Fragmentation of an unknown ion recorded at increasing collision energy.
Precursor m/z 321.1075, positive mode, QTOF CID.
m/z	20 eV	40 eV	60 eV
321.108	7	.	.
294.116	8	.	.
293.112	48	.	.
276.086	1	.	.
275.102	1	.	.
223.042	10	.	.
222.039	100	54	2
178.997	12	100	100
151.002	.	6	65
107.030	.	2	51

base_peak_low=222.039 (C11H9FNOS+); base_peak_high=178.997 (C9H4FOS+)
Question: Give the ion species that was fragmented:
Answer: [M+H]+
Question: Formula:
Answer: C16H17FN2O2S
Question: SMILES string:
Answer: N1(C(=O)c2cc3cc(F)ccc3s2)CCNC(=O)C1CCC
